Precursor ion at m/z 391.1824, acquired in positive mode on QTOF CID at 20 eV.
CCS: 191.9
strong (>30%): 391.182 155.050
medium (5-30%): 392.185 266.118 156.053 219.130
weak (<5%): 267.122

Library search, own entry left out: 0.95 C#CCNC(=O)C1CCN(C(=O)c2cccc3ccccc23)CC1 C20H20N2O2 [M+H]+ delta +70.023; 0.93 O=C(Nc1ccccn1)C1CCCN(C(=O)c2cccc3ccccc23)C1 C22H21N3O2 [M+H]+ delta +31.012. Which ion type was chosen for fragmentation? [M+H]+. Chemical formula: C24H23FN2O2. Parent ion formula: C24H24FN2O2+. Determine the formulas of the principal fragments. 266.118 C17H16NO2+, 219.130 C13H16FN2+. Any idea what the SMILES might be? O=C(NCc1ccccc1F)C1CCCN(C(=O)c2cccc3ccccc23)C1.
